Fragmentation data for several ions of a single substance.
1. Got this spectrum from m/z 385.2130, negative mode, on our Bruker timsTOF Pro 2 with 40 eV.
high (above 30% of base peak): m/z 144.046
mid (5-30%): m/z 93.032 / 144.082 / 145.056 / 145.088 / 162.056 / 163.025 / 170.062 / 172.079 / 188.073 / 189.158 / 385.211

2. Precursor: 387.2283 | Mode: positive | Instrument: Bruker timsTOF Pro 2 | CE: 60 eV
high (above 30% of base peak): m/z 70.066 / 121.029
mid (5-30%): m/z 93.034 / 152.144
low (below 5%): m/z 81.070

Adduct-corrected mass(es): 386.2203 from 385.2130 as [M-H]-; 386.2210 from 387.2283 as [M+H]+.
1. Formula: C22H30N2O4
2. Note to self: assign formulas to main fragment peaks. from the [M+H]+ precursor, 152.144 C10H18N+, 121.029 C7H5O2+, 93.034 C6H5O+, 70.066 C4H8N+
3. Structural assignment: CC1(C)CN(C(=O)C2CCCN2C(=O)c2ccccc2O)CC2(CCCC2)O1
